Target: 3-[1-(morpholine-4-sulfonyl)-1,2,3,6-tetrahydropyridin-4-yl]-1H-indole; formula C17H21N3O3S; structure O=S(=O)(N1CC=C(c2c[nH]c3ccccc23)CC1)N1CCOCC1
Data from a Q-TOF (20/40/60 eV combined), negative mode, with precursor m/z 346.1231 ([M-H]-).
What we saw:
140.0510(9%) 153.0589(6%) 166.0666(3%) 168.0821(100%)
